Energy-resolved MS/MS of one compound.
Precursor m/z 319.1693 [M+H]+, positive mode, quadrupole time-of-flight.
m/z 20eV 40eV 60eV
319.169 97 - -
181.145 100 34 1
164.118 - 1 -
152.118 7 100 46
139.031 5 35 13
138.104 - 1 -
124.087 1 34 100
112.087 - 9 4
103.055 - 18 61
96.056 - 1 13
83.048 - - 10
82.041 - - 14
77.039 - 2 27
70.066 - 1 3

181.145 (C9H17N4+) dominates at low energy and 124.087 (C6H10N3+) at high energy.
Question: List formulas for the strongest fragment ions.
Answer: 181.145 C9H17N4+; 152.118 C8H14N3+; 139.031 C8H8Cl+; 124.087 C6H10N3+; 103.055 C8H7+; 96.056 C4H6N3+; 82.041 C3H4N3+; 77.039 C6H5+
Question: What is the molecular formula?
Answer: C17H23ClN4
Question: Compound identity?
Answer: 1-[1-(3-chlorophenyl)ethyl]-3-(4-ethyl-4H-1,2,4-triazol-3-yl)piperidine
Question: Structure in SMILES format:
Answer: C1CC(c2nncn2CC)CN(C(C)c2cccc(Cl)c2)C1
